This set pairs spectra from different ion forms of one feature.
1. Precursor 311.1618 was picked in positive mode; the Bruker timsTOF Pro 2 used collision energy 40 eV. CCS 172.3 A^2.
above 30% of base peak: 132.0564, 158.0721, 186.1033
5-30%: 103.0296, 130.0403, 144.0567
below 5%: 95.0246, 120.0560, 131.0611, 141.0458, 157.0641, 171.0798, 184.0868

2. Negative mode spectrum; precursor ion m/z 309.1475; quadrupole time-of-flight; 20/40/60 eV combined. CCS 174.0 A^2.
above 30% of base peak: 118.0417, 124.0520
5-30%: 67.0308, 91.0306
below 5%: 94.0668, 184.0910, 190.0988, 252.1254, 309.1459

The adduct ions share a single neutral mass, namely 310.1545 from 311.1618 as [M+H]+, 310.1548 from 309.1475 as [M-H]-.
Q: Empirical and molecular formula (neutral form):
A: C16H18N6O
Q: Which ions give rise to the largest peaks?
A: from the [M-H]- precursor, 252.1254 C14H14N5-; 124.0520 C5H6N3O-; 118.0417 C6H4N3-; 91.0306 C5H3N2-; 67.0308 C3H3N2-
Q: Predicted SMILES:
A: c1nc(N2CCCC(n3ccc(C(=O)NC)n3)C2)ccc1C#N
